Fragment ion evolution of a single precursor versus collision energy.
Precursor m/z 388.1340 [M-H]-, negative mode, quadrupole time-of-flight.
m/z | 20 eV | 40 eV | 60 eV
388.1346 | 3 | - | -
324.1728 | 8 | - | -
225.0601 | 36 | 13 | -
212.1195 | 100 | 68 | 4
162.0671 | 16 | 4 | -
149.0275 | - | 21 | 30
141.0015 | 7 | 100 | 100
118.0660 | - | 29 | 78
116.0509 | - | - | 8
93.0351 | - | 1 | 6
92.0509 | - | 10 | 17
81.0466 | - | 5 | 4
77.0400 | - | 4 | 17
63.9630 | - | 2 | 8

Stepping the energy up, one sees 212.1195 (C13H14N3-) lose its lead to 141.0015 (C6H5O2S-).
1. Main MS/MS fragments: 225.0601 C11H13O3S-, 212.1195 C13H14N3-, 162.0671 C8H8N3O-, 149.0275 C5H9O3S-, 141.0015 C6H5O2S-, 92.0509 C6H6N-, 77.0400 C6H5-
2. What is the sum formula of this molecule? C19H23N3O4S
3. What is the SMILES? O=C(NC1CCc2[nH]ncc2C1)C1(S(=O)(=O)c2ccccc2)CCOCC1
